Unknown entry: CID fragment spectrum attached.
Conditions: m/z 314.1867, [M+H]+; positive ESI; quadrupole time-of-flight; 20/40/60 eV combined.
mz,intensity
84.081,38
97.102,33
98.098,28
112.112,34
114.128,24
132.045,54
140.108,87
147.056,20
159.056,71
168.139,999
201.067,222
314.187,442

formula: C18H23N3O2
smiles: N1(C(=O)CCn2ncc(=O)c3ccccc32)CCCC(C)CC1
name: 1-[3-(4-methylazepan-1-yl)-3-oxopropyl]-1,4-dihydrocinnolin-4-one
